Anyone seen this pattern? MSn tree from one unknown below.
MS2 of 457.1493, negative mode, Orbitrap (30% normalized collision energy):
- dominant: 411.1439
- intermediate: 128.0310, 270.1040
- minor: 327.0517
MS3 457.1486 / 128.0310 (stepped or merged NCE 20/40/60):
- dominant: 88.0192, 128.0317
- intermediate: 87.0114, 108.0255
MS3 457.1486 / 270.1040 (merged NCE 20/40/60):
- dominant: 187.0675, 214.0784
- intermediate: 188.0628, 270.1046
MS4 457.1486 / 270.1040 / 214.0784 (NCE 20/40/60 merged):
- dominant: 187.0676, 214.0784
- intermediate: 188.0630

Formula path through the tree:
C23H20F3N4O3-, minus C17H16FN3O3 gives C6H4F2N-
Q: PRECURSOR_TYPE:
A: [M+HCOO]-
Q: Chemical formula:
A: C22H19F3N4O
Q: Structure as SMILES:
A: c1cc(-c2nccc(N3CCCC(C(=O)Nc4cc(F)cc(F)c4)C3)n2)ccc1F
